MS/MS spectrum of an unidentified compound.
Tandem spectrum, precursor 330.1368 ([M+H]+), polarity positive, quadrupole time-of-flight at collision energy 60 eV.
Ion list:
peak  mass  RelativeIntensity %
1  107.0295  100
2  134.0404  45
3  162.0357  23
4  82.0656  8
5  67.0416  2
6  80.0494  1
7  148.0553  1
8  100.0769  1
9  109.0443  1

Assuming [M+H]+, subtracting the adduct gives 330.1368 - 1.0073 = 329.1295 Da for the neutral.
Within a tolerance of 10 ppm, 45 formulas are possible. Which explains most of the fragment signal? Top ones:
C13H17F2N5O3 -1.3 ppm, 100%
C16H16FN5O2 +2.2 ppm, 100%
C14H21FN3O3P -2.8 ppm, 100%
C11H17ClFN9 +4.8 ppm, 99%
C13H20FN5O2S -8.1 ppm, 100%
Equally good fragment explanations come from C16H16FN5O2 and C13H17F2N5O3. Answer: C16H16FN5O2, with +2.2 ppm error and RDBE 11.
How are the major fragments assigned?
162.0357 C9H5FNO+, loss of C7H12N4O
134.0404 C8H5FN+, loss of C8H12N4O2
82.0656 C5H8N+, loss of C11H9FN4O2
Candidate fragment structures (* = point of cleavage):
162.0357 *C(=O)c1cc2c(F)cccc2[nH]1
134.0404 *c1cc2c(F)cccc2[nH]1
The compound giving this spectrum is 1-(4-fluoro-1H-indole-2-carbonyl)-3-[(1H-1,2,3-triazol-1-yl)methyl]pyrrolidin-3-ol, C16H16FN5O2, SMILES O=C(c1cc2c(F)cccc2[nH]1)N1CCC(O)(Cn2ccnn2)C1.
